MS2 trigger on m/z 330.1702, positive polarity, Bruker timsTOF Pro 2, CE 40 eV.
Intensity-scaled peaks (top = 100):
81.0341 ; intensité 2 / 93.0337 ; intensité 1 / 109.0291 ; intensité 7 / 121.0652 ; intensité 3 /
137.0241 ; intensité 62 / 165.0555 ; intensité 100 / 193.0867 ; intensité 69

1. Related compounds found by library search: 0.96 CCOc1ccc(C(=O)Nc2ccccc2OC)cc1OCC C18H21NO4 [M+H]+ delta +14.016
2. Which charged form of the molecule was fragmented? [M+H-NH3]+
3. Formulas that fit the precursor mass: C19H26N2O4 (+0.6 ppm), C14H26F4N2O3 (+4.4 ppm), C18H31ClO4 (-4.7 ppm), C9H28Cl2N10 (+5.6 ppm); 39 CHNOPSFCl formulas within 10 ppm
4. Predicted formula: C19H26N2O4
5. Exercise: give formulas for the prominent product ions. 193.0867 C11H13O3+, 165.0555 C9H9O3+
6. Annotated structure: CCOc1ccc(C(=O)NC2C3CCC(C3)C2C(N)=O)cc1OCC
